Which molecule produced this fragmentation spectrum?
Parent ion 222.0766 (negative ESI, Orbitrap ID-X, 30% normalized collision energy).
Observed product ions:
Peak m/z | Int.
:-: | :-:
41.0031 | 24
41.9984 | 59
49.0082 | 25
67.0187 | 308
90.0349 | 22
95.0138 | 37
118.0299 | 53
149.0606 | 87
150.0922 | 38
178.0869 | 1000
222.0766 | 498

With [M-H]- as the ion type, we get M = 222.0766 + 1.0073 = 223.0839.
The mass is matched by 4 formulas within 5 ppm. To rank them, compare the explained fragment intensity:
C11H13NO4 -2.6 ppm, 100%
C6H14ClN5O2 +1.2 ppm, 32%
C9H15F2NOS -1.6 ppm, 27%
A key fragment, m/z 150.0922, matches C9H12NO- derived from C11H13NO4 and has no counterpart in C6H14ClN5O2.
Fragment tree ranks C11H13NO4 first (-2.6 ppm, RDBE 6).
Interpretation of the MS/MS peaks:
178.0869 C10H12NO2-, loss of carbon dioxide (CO2)
150.0922 C9H12NO-, loss of C2O3
149.0606 C9H9O2-, loss of C2H3NO2
118.0299 C7H4NO-, loss of C4H8O3
95.0138 C5H3O2-, loss of C6H9NO2
67.0187 C4H3O-, loss of C7H9NO3
41.9984 CNO-, loss of C10H12O3; cyanate
Final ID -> O=C(O)C1CCN(C(=O)c2ccco2)CC1 | C11H13NO4
